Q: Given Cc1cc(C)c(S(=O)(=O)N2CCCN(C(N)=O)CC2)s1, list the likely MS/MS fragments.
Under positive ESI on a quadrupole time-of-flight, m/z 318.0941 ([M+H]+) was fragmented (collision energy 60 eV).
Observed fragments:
# Large (30-100%)
77.0398, 99.0272, 111.0272, 127.0221, 139.0222
# Medium (5-30%)
70.9962, 78.0472, 85.0115, 97.0115, 99.0921, 174.9891
# Small (0-5%)
67.0556, 97.0767, 98.0194, 98.0844, 109.0113
